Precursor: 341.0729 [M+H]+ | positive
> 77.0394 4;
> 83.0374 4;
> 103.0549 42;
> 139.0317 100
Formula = C15H17ClN2O3S
Diagnostic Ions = 77.0394 = phenyl
Smiles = CC(c1ccc(Cl)cc1)N(C1CC1)S(=O)(=O)Cc1ccno1
Instrument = Bruker timsTOF Pro 2
Collision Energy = 40 eV
Ccs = 179.8
